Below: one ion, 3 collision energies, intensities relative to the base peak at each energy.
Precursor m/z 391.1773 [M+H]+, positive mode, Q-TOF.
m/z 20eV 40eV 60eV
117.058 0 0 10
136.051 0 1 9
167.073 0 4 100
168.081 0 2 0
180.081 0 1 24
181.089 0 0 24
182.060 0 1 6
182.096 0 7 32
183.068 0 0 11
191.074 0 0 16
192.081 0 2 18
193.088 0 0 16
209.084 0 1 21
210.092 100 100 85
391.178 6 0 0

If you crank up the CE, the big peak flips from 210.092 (C14H12NO+) to 167.073 (C12H9N+).
Main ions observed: 210.092 C14H12NO+, 209.084 C12H9N4+, 192.081 C14H10N+, 191.074 C14H9N+, 182.096 C13H12N+, 181.089 C13H11N+, 180.081 C13H10N+, 167.073 C12H9N+
What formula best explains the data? C22H22N4O3
What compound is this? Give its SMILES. CCN(C(=O)c1cc2n(n1)CCO2)C(c1cccnc1)c1ccc2c(c1)CCO2
